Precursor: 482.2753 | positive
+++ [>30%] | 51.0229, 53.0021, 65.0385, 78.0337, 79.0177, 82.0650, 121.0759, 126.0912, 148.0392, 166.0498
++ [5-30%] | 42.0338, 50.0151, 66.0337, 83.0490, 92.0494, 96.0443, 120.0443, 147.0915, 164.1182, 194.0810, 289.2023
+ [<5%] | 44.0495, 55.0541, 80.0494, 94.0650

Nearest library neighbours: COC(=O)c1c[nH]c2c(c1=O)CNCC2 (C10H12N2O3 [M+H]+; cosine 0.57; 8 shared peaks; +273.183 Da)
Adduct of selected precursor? [M+H]+
Candidate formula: C26H35N5O4
What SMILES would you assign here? CCOC(=O)c1[nH]c(C)c(C(=O)N2CCC(CC(=O)N3CCN(c4ccccn4)CC3)CC2)c1C
Instrument: Orbitrap ID-X, MSn scans merged into one pseudo-MS2
Which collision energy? merged NCE 20/30/40/60
